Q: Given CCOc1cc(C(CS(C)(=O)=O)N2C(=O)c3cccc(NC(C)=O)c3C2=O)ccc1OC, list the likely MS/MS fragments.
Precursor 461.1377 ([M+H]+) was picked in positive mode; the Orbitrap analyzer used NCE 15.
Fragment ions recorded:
178.099 72, 205.060 2, 257.084 100
